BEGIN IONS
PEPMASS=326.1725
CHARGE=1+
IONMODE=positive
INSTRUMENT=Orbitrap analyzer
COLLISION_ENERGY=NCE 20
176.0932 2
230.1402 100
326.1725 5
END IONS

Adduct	[M+H]+
Neutral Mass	325.1651
Candidate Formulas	C16H19N7O (+0.4 ppm), C21H21F2N (+3.1 ppm), C11H19F4N7 (+4.4 ppm); 17 CHNOPSFCl formulas within 5 ppm
Formula	C16H19N7O
Precursor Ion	C16H20N7O+
Rdbe	11
Groups	piperidine, pyrimidine
Smiles	Cc1nnc2c(N3CCCC(COc4ncccn4)C3)nccn12
